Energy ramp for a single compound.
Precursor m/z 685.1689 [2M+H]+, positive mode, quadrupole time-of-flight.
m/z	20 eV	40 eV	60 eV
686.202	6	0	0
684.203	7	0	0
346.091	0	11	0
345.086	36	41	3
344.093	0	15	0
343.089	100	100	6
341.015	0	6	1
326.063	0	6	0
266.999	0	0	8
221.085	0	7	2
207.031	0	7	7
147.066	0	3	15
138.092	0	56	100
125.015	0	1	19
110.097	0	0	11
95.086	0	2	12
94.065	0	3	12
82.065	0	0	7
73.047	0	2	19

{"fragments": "138.092 C8H12NO+, 125.015 C7H6Cl+, 110.097 C7H12N+, 95.086 C7H11+, 94.065 C6H8N+", "formula": "C15H19ClN2O3S", "smiles": "Cc1c(Cl)cccc1S(=O)(=O)NC1CCC(=O)NC12CCC2"}
